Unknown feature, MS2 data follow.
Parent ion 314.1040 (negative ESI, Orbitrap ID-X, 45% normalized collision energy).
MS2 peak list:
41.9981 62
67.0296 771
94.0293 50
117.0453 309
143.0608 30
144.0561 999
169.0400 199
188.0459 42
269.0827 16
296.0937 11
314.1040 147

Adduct [M-H]- -> M = 314.1040 + 1.0073 = 315.1113 Da
How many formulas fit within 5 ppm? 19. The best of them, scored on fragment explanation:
C10H17N7O3S -0.3 ppm, 91%
C13H13F4N5 +1.8 ppm, 85%
C18H13N5O -2.3 ppm, 98%
C10H15ClFN9 -3.2 ppm, 93%
C12H18ClN5O3 +4.6 ppm, 89%
Result: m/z 41.9981 explained (CNO-, C18H13N5O); not explained (C10H15ClFN9).
The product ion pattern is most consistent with C18H13N5O (mass error -2.3 ppm, RDBE 15).
Here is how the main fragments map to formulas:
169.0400 C10H5N2O-, loss of C8H7N3
144.0561 C8H6N3-, loss of C10H6N2O
143.0608 C9H7N2-, loss of C9H5N3O
67.0296 C3H3N2-, loss of C15H9N3O
41.9981 CNO-, loss of C17H12N4; cyanate
These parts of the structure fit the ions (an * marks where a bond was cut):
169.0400 *C(=O)Nc1cccc2ncccc12
144.0561 *c1ccc(-n2cccn2)nc1
143.0608 *Nc1cccc2ncccc12
67.0296 *n1cccn1
Confirmed: c1cnn(-c2ccc(C(=O)Nc3cccc4ncccc34)cn2)c1 (C18H13N5O).
Alternative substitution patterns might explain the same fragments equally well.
